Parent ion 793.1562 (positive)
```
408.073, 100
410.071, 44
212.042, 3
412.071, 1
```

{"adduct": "[2M+Na]+", "neutral_mass": "385.0829", "formula": "C19H16ClN3O4", "instrument": "Bruker timsTOF Pro 2", "collision_energy": "60 eV", "ccs": "274.2"}
